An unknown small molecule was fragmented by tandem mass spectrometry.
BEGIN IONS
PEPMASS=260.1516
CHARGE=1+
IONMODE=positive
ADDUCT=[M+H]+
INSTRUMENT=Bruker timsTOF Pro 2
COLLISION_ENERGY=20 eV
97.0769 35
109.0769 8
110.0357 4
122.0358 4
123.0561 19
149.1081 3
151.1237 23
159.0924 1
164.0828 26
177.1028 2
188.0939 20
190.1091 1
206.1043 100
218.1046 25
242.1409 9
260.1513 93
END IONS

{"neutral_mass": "259.1433", "precursor_ion": "C13H18N5O+", "fragments": "206.1043 C9H12N5O+, 164.0828 C8H10N3O+, 97.0769 C5H9N2+", "formula": "C13H17N5O", "rdbe": "8", "groups": "amide, pyrazole", "smiles": "Cc1cc(C(=O)Nc2ccnn2CC2CC2)n(C)n1"}
